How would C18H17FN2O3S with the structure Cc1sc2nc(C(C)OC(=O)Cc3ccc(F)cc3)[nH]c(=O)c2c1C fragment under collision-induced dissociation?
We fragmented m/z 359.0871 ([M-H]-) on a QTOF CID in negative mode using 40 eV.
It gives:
223.055: 439 / 205.045: 144 / 179.029: 999 C8H7N2OS- / 136.022: 24
